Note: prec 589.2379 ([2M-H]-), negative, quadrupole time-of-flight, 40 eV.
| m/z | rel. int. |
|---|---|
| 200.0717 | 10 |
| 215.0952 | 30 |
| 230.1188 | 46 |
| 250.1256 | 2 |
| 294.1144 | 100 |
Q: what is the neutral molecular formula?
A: C15H18FNO4
Q: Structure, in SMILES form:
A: COc1ccc(C(=O)N2CCCC(C)C2C(=O)O)c(F)c1
